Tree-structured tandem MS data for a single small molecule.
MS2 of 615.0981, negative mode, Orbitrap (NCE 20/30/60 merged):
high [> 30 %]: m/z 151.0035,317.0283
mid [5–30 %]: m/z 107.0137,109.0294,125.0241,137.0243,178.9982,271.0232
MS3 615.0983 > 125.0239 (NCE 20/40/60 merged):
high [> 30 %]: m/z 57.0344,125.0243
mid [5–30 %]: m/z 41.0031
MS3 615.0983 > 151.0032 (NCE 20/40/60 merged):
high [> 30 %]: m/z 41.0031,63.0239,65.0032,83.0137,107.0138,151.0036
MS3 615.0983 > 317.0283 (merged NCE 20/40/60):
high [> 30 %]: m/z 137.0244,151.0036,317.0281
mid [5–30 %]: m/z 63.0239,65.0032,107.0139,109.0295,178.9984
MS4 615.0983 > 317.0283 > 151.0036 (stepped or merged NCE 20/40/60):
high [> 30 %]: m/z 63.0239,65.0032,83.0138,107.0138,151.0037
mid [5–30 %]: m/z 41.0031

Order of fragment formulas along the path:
C28H23O16- -(C22H18O13)-> C6H5O3-
C28H23O16- -(C21H20O12)-> C7H3O4-
C28H23O16- -(C13H14O8)-> C15H9O8- -(C8H6O4)-> C7H3O4-
ADDUCT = [M-H]-
FORMULA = C28H24O16
CLASS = Phenylpropanoids and polyketides > Flavonoids > Flavonoid glycosides
NAME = Gallomyricitrin
SMILES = CC1OC(Oc2c(-c3cc(O)c(O)c(O)c3)oc3cc(O)cc(O)c3c2=O)C(OC(=O)c2cc(O)c(O)c(O)c2)C(O)C1O
